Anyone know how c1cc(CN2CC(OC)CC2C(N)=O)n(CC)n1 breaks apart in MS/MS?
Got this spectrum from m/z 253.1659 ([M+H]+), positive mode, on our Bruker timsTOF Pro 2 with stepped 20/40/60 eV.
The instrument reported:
>30%: 81.045 [C4H5N2+],109.077 [C6H9N2+]
5-30%: 208.145 [C11H18N3O+],253.167 [C12H21N4O2+]
<5%: 100.076 [C5H10NO+],157.097 [C7H13N2O2+]
Ion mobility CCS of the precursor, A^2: 156.1
